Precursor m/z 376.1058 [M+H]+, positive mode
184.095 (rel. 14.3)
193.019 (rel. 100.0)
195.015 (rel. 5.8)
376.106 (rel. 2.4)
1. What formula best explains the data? C14H16F3N5O2S
2. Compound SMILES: COC1(C(F)(F)F)CCN(C(=O)Nc2c[nH]nc2-c2nccs2)CC1
3. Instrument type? Bruker timsTOF Pro 2
4. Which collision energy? 20 eV
5. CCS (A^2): 181.8
